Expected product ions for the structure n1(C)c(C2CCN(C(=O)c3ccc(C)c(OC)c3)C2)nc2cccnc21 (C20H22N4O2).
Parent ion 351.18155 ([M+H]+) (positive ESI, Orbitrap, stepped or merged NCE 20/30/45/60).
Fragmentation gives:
strong (>30%): 149.05914 351.18082
medium (5-30%): 91.05384 139.07495
weak (<5%): 77.03827 95.04876 109.06443 121.06435
